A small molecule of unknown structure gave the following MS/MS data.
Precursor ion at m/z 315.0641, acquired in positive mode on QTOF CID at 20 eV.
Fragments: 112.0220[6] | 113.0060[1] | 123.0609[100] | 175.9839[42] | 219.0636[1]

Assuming [M+H]+, what neutral mass results? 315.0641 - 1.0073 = 314.0568 Da.
Of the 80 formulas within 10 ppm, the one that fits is C13H15FN2O2S2 (+2.9 ppm, RDBE 7).
Fragment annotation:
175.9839 C5H6NO2S2+, loss of C8H10FN
123.0609 C8H8F+, loss of C5H8N2O2S2
112.0220 C5H6NS+, loss of C8H10FNO2S
Substructures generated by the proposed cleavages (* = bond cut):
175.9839 *Cc1ccc(S(N)(=O)=O)s1
123.0609 *Cc1ccc(F)c(C)c1
112.0220 *NCc1ccc(*)s1
ID: Cc1cc(CNCc2ccc(S(N)(=O)=O)s2)ccc1F  FORMULA: C13H15FN2O2S2
